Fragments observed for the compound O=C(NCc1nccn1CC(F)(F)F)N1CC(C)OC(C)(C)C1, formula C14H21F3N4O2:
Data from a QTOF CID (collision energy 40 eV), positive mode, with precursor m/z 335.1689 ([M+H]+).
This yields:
strong (>30%): 163.0482 [C6H6F3N2+]
medium (5-30%): 130.1230 [C7H16NO+] 206.0539 [C7H7F3N3O+]
weak (<5%): 112.1126 [C7H14N+]
